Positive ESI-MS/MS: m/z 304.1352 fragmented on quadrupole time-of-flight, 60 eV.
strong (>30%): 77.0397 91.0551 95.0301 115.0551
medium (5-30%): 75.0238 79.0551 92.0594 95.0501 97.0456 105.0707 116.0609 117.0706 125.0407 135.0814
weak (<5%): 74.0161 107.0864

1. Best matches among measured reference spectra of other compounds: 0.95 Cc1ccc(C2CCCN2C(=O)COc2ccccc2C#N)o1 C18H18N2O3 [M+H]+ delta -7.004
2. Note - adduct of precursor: [M+H]+
3. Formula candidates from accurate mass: C17H18FNO3 (+2.8 ppm), C14H22FNO3S (-8.3 ppm), C10H23F2N3OS2 (+9.4 ppm), C8H22ClN5O5 (-10.0 ppm); 34 CHNOPSFCl formulas within 10 ppm
4. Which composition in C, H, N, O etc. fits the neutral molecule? C17H18FNO3
5. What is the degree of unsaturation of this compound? 9
6. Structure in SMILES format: Cc1ccc(C2CCCN2C(=O)COc2ccccc2F)o1
